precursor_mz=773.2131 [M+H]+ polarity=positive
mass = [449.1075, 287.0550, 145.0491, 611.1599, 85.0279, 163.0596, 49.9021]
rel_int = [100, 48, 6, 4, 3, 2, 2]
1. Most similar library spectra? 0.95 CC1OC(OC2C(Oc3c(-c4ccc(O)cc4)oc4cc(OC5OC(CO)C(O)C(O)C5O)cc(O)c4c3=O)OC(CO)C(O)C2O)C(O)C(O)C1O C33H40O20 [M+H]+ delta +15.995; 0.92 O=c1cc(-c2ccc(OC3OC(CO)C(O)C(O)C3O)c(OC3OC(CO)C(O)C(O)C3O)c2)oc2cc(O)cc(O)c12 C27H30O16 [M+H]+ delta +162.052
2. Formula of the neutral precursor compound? C33H40O21
3. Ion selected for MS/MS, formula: C33H41O21+
4. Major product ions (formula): 611.1599 C27H31O16+, 449.1075 C21H21O11+, 287.0550 C15H11O6+, 145.0491 C6H9O4+
5. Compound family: Flavonoids
6. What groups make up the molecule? phenol; alcohol; glycoside; benzene ring
7. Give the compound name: Kaempferol 3-sophoroside-7-glucoside
8. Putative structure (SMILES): O=c1c(OC2OC(CO)C(O)C(O)C2OC2OC(CO)C(O)C(O)C2O)c(-c2ccc(O)cc2)oc2cc(OC3OC(CO)C(O)C(O)C3O)cc(O)c12
9. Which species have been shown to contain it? Equisetum ramosissimum, Crocus sativus, among others
10. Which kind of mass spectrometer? Orbitrap ID-X
11. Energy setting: 15% (normalized)
